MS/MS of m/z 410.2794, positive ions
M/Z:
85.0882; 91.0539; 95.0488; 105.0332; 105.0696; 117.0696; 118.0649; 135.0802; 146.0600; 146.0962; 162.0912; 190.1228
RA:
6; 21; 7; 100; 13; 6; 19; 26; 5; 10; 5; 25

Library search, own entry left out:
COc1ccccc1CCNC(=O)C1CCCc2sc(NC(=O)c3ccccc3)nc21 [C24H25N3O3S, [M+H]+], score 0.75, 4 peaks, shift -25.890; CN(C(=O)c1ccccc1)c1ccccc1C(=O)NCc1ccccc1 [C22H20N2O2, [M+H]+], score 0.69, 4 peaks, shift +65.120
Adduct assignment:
[M+H]+
Uncharged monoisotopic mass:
409.2729
Which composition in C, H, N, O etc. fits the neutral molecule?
C25H35N3O2
Major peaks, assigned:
190.1228 C12H16NO+; 135.0802 C9H11O+; 105.0332 C7H5O+
Candidate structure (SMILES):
CCN(CC)Cc1ccc(C(=O)N(CCc2ccccc2OC)C2CCNC2)cc1
Instrument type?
Orbitrap ID-X
Energy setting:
NCE 60%
